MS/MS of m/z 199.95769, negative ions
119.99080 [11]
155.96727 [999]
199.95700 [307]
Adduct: [M-H]-
State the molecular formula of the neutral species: C7H4ClNO2S
Which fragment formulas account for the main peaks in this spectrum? 155.96727 C6H3ClNS-
Library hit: 2-Chloro-6H-thieno[2,3-b]pyrrole-5-carboxylic acid
Report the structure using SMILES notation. c1c(Cl)sc2[nH]c(C(=O)O)cc12
Instrument: Orbitrap ID-X
CE: NCE 20
